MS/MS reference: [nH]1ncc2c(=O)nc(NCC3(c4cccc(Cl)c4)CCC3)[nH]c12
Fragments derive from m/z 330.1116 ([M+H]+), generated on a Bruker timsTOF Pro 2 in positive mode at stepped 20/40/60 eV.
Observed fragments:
Intense, >30% at m/z 125.0159 135.0307 152.0574 330.1123.
Moderate, 5-30% at m/z 89.0391 129.0704.
Faint, <5% at m/z 67.0546 90.0473 99.0000 115.0552 116.0620 128.0626 144.0938 179.0622 302.0811.
Ion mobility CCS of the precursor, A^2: 170.6
